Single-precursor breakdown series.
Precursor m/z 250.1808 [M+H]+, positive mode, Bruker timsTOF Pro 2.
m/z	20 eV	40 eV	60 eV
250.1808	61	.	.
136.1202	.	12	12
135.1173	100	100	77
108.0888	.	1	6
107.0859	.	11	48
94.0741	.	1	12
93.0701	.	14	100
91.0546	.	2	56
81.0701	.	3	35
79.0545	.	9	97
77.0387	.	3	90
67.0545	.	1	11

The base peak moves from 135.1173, C10H15+, at the lowest energy to 93.0701, C7H9+, at the highest.
Q: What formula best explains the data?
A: C15H23NO2
Q: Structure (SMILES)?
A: O=C(NC12CC3CC(CC(C3)C1)C2)C1CCCO1
